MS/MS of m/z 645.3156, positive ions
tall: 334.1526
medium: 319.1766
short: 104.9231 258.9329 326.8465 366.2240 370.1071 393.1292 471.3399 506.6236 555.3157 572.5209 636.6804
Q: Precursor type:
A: [2M+Na]+
Q: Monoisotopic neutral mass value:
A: 311.1634
Q: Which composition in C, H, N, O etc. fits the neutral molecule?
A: C18H21N3O2
Q: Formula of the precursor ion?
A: C36H42N6NaO4+
Q: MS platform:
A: Bruker timsTOF Pro 2
Q: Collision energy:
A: 20 eV
Q: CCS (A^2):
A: 252.3
